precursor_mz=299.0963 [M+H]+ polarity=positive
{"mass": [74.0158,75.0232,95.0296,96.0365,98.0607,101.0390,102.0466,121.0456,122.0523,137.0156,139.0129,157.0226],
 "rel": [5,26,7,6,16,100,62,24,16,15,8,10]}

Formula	C14H16ClFN2O2
Smiles	CC(NC(=O)C1CCCC(=O)N1)c1cc(Cl)ccc1F
Instrument	Bruker timsTOF Pro 2
Collision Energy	60 eV
Ccs	174.7
